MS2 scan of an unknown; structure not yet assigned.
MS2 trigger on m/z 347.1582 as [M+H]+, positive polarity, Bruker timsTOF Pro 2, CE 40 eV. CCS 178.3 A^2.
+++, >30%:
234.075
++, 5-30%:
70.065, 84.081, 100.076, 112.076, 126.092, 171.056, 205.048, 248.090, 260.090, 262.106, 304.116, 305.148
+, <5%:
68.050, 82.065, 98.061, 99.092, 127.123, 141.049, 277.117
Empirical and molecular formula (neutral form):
C16H21F3N2O3
Proposed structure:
CC(=O)N1CCCN(CCOc2ccc(OC(F)(F)F)cc2)CC1
Annotated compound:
1-(4-{2-[4-(trifluoromethoxy)phenoxy]ethyl}-1,4-diazepan-1-yl)ethan-1-one
